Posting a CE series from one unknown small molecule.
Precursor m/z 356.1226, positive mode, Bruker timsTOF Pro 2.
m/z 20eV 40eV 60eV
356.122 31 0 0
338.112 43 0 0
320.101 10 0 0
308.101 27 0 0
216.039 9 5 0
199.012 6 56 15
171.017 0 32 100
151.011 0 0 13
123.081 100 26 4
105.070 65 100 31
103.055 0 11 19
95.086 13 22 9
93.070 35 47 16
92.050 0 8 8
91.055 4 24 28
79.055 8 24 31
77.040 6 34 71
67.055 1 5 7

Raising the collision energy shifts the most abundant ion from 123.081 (C8H11O+) to 171.017 (C7H2F3N2+).
Anyone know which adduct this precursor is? [M+H]+. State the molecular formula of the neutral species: C16H16F3N3O3. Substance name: 5-cyano-N-[(1R,3R)-3-hydroxy-7-oxaspiro[3.5]nonan-1-yl]-6-(trifluoromethyl)pyridine-3-carboxamide. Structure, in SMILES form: C1(NC(=O)c2cnc(C(F)(F)F)c(C#N)c2)CC(O)C12CCOCC2.
